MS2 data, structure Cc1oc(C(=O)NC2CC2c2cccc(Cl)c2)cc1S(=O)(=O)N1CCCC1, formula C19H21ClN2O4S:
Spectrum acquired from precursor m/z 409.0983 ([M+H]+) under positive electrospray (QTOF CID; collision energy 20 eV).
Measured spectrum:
151.0316 24 C9H8Cl+
216.0689 3 C9H14NO3S+
242.0484 100 C10H12NO4S+
259.0747 12 C10H15N2O4S+
271.0745 6 C11H15N2O4S+
409.0989 28 C19H22ClN2O4S+
Ion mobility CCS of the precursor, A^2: 207.6
